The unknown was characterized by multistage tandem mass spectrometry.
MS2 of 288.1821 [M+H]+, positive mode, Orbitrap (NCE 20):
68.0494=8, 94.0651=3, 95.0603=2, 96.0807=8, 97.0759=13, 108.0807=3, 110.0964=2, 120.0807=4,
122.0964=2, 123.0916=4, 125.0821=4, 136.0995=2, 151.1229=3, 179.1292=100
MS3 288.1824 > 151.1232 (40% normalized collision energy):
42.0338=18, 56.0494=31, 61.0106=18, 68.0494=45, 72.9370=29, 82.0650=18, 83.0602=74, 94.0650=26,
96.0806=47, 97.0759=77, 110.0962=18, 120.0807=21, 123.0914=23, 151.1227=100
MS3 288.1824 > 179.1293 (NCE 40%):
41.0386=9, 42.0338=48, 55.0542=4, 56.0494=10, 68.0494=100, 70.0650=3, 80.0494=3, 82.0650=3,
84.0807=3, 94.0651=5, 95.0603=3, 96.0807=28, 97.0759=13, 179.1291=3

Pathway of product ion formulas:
C15H22N5O+ -(C6H7N3O)-> C9H15N2+
C15H22N5O+ -(C6H7NO)-> C9H15N4+
Suggest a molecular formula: C15H21N5O. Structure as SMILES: Cc1cccnc1OC1CCN(Cc2cn(C)nn2)CC1.
